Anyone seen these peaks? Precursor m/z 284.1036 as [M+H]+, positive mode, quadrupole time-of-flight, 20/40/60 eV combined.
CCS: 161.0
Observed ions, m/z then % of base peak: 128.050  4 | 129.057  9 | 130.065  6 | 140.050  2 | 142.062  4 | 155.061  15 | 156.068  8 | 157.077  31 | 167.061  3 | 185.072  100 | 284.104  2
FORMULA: C15H13N3O3
SMILES: O(CC(=O)Nc1cccc2cccnc12)c1cc(C)on1
NAME: 2-[(5-methyl-1,2-oxazol-3-yl)oxy]-N-(quinolin-8-yl)acetamide
